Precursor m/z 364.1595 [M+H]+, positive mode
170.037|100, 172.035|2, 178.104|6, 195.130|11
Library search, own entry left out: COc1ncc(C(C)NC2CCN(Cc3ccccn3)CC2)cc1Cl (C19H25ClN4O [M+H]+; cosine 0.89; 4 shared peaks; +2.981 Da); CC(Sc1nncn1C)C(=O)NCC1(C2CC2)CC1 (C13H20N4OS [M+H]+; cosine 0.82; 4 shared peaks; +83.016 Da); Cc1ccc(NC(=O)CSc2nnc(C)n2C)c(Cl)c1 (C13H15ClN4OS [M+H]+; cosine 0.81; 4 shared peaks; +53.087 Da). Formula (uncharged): C19H23ClFN3O. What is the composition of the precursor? C19H24ClFN3O+. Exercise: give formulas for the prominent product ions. 195.130 C11H16FN2+; 178.104 C11H13FN+; 170.037 C8H9ClNO+. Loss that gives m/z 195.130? C8H8ClNO. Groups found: methoxy; secondary amine; aniline nitrogen; benzene ring; pyridine; piperidine; aryl fluoride. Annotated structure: COc1ncc(C(C)NC2CCN(c3cccc(F)c3)CC2)cc1Cl. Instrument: Bruker timsTOF Pro 2. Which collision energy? 20 eV. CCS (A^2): 185.1.
